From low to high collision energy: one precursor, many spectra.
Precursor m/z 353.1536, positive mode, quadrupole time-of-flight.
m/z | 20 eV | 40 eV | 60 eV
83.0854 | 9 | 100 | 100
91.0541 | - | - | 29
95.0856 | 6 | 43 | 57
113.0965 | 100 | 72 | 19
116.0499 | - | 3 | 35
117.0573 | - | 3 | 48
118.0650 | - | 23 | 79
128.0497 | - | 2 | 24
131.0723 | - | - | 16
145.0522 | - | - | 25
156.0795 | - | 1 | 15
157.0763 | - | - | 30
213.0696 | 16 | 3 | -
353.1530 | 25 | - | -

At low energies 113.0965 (C7H13O+) dominates the spectrum; 83.0854 (C6H11+) does so at high energies.
1. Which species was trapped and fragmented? [M+H]+
2. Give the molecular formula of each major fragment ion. 156.0795 C11H10N+, 145.0522 C9H7NO+, 128.0497 C9H6N+, 118.0650 C8H8N+, 117.0573 C8H7N+, 116.0499 C8H6N+, 113.0965 C7H13O+, 95.0856 C7H11+
3. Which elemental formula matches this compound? C17H24N2O4S
4. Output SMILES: CNS(=O)(=O)c1ccc2c(c1)N(C(=O)C1OCCC1C(C)C)CC2
